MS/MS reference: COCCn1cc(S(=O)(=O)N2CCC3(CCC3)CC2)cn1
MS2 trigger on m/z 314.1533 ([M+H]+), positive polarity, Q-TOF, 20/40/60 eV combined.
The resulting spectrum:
82.065:25[C5H8N+] 95.086:4[C7H11+] 96.082:4[C6H10N+] 124.112:21[C8H14N+] 130.992:7[C3H3N2O2S+] 159.023:2 189.034:47 191.032:3 314.154:100[C14H24N3O3S+]
